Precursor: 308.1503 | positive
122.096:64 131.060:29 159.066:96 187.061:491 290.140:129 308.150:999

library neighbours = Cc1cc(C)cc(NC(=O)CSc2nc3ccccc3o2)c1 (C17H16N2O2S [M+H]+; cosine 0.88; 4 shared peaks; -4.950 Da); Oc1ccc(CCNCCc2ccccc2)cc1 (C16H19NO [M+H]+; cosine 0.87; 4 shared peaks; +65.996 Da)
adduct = [M+H]+
formula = C17H17N5O
smiles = Cc1cc(C)cc(NC(=O)Cc2nc(-c3ccccn3)n[nH]2)c1
name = N~1~-(3,5-DIMETHYLPHENYL)-2-[3-(2-PYRIDYL)-1H-1,2,4-TRIAZOL-5-YL]ACETAMIDE
instrument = Orbitrap ID-X
collision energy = 20% (normalized)
